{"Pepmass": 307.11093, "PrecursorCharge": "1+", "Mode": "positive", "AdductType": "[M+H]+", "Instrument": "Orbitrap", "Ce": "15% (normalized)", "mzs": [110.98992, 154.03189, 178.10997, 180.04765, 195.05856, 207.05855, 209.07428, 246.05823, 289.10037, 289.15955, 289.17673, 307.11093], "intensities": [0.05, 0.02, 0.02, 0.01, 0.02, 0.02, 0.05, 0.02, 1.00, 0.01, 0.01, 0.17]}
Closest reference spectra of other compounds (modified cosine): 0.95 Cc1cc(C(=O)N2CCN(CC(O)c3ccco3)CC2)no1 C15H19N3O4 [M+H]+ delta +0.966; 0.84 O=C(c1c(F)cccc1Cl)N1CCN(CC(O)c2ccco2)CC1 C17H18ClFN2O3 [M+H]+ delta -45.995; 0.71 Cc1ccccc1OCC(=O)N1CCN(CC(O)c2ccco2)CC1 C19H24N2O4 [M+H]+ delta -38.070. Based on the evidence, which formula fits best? C15H18N2O3S. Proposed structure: O=C(c1cccs1)N1CCN(CC(O)c2ccco2)CC1.
